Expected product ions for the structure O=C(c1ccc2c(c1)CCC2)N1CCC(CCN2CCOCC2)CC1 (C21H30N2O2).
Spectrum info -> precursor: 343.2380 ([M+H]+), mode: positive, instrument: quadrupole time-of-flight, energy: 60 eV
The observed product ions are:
91.054 26 [C7H7+]
115.055 68 [C9H7+]
117.070 95 [C9H9+]
145.065 100 [C10H9O+]
